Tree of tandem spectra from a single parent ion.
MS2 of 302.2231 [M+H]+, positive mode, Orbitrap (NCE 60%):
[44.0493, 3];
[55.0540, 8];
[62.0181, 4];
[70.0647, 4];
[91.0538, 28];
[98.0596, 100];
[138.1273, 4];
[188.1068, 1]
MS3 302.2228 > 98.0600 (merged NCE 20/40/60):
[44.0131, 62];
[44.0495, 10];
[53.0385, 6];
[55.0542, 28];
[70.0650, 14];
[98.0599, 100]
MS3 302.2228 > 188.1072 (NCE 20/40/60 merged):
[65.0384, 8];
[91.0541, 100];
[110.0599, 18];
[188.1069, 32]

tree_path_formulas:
C18H28N3O+ -(C13H20N2)-> C5H8NO+
C18H28N3O+ -(C6H14N2)-> C12H14NO+
FORMULA	C18H27N3O
SMILES	NC(=O)C1(N2CCCCC2)CCN(Cc2ccccc2)CC1
